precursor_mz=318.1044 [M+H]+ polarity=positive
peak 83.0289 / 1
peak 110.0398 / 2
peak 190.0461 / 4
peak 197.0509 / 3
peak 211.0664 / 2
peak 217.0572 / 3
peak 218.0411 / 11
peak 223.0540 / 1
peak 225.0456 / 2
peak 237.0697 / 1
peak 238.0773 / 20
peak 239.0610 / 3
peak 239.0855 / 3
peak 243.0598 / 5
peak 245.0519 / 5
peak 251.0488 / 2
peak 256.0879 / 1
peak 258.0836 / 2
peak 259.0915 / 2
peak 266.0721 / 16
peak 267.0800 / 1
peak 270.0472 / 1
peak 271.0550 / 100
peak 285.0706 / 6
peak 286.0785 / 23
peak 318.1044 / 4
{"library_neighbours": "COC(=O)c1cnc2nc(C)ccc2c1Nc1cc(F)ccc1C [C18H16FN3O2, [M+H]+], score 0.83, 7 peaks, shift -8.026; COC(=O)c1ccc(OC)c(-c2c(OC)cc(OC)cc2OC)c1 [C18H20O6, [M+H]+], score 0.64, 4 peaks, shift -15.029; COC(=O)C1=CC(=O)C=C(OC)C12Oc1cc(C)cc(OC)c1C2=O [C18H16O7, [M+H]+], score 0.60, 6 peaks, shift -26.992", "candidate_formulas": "C16H13F2N3O2 (-1.4 ppm), C7H15F3N7O2P (-1.8 ppm), C12H25Cl2NO2S (-3.7 ppm); 32 CHNOPSFCl formulas within 5 ppm", "formula": "C16H13F2N3O2", "rdbe": "11", "smiles": "COC(=O)c1cc2c(ncn2C)c(F)c1Nc1ccccc1F", "instrument": "Orbitrap ID-X", "collision_energy": "NCE 60"}
